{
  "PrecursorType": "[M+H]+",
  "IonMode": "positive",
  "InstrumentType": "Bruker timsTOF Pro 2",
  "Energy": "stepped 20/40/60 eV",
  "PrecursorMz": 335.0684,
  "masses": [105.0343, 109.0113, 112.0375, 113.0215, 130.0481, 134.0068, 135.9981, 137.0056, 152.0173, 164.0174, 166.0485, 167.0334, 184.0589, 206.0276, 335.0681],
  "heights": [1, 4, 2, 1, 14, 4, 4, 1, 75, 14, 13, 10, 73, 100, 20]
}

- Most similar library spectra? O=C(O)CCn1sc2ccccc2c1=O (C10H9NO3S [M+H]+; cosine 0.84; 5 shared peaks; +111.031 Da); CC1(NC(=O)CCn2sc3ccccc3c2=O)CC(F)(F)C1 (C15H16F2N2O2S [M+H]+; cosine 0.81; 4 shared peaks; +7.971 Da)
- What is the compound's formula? C13H13F3N2O3S
- Note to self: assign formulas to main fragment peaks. 166.0485 C6H7F3NO+; 130.0481 C3H7F3NO+
- Which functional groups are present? amide, alcohol, benzene ring, trifluoromethyl
- SMILES: O=C(CCn1sc2ccccc2c1=O)NCC(O)C(F)(F)F
